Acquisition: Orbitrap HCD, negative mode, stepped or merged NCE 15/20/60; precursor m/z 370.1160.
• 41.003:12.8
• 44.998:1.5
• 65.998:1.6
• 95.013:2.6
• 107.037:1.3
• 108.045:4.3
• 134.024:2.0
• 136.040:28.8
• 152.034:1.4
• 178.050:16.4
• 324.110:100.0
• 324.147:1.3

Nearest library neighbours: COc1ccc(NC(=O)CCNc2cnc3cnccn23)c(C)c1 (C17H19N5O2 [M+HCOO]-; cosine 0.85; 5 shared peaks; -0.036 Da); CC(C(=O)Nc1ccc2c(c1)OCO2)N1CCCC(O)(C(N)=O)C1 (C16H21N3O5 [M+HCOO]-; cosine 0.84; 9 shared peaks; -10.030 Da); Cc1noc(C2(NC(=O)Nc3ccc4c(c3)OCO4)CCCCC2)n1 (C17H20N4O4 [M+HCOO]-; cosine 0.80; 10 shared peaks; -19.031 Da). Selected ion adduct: [M+HCOO]-. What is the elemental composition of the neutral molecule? C16H15N5O3. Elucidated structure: c1nc2cnccn2c1NCCC(=O)Nc1ccc2c(c1)OCO2. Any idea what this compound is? N-(2H-1,3-BENZODIOXOL-5-YL)-3-({IMIDAZO[1,2-A]PYRAZIN-3-YL}AMINO)PROPANAMIDE.
